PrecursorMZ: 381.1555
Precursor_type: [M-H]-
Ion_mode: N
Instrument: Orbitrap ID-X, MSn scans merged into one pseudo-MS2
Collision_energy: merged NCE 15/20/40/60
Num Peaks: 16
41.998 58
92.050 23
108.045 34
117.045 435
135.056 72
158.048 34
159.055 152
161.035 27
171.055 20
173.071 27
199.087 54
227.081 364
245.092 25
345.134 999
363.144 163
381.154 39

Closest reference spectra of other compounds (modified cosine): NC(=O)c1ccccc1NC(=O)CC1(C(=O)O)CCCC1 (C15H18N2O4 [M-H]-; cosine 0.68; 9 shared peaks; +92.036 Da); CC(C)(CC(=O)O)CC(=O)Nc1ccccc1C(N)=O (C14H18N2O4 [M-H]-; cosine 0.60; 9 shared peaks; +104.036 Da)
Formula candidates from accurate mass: C15H22F4N4O3 (-0.1 ppm), C16H27FO9 (-3.0 ppm), C14H26F4O7 (+3.4 ppm), C20H22N4O4 (-3.5 ppm), C23H24ClFN2 (+4.1 ppm); 49 CHNOPSFCl formulas within 5 ppm
Which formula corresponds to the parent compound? C20H22N4O4
Name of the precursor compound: N,N'-bis(2-carbamoylphenyl)hexanediamide
Predicted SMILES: NC(=O)c1ccccc1NC(=O)CCCCC(=O)Nc1ccccc1C(N)=O
